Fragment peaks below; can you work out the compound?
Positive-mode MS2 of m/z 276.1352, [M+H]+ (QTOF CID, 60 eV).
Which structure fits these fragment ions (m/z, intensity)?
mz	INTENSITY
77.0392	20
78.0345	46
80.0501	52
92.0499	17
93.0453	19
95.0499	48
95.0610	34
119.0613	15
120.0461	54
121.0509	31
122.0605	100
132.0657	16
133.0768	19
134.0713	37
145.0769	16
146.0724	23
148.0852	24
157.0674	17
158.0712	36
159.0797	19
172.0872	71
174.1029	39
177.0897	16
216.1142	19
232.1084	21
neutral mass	275.1270
precursor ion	C14H18N3O3+
fragments	174.1029 C10H12N3+; 172.0872 C10H10N3+; 158.0712 C9H8N3+; 134.0713 C7H8N3+; 95.0499 C6H7O+
formula	C14H17N3O3
rdbe	8
groups	ester, methoxy, furan
smiles	COC(=O)C1CCc2nnc(-c3cc(C)oc3C)n2C1
